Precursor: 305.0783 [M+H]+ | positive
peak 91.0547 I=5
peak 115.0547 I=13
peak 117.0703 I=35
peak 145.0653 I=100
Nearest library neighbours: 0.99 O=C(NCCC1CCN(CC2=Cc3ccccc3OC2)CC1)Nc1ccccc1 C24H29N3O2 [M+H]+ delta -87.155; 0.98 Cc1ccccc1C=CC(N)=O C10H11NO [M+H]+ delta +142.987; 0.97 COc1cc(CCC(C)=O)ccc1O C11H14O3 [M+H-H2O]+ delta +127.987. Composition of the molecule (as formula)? C15H16N2OS2. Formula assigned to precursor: C15H17N2OS2+. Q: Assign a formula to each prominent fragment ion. 145.0653 C10H9O+; 117.0703 C9H9+; 115.0547 C9H7+. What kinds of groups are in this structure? amide; thioether; benzene ring; thiazole. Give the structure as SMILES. c1cc(C(=O)Nc2nc(C)c(SC)s2)cc2c1CCC2. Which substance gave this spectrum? N-[4-methyl-5-(methylsulfanyl)-1,3-thiazol-2-yl]-2,3-dihydro-1H-indene-5-carboxamide. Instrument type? Bruker timsTOF Pro 2. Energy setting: 40 eV. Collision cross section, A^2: 174.6.
